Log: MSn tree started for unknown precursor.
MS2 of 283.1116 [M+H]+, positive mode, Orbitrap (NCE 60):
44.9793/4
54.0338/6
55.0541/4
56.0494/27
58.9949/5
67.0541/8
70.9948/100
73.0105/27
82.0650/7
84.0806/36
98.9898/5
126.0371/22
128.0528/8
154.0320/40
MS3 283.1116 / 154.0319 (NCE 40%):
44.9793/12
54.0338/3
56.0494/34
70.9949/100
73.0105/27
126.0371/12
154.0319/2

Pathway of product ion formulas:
C13H19N2O3S+, minus C6H11NO2 gives C7H8NOS+
What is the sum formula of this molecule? C13H18N2O3S
Suggested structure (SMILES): CCc1nc(C)c(C(=O)N2CCC(C)(C(=O)O)C2)s1
